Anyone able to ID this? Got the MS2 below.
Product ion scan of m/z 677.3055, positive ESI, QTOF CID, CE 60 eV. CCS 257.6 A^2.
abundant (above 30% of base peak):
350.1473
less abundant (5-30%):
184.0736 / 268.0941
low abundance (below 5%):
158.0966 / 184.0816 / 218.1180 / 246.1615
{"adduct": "[2M+Na]+", "neutral_mass": "327.1583", "formula": "C18H21N3O3", "smiles": "C1(C)OCCN(C(=O)c2cccc(C)c2)C1c1nc(C2CC2)no1"}
